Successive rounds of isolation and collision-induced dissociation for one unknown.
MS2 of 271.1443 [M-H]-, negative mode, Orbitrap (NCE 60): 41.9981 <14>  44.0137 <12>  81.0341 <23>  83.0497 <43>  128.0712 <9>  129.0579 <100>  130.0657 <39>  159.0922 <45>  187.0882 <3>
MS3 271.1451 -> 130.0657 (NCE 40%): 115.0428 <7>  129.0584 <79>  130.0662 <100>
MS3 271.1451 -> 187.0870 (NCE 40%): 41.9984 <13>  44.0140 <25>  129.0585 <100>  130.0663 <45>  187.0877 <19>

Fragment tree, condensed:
C16H19N2O2- -(C7H11NO2)-> C9H8N-
C16H19N2O2- -(C5H8O)-> C11H11N2O-
Deduce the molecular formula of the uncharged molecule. C16H20N2O2. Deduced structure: O=C(NCCc1ccc2[nH]ccc2c1)C1(O)CCCC1.
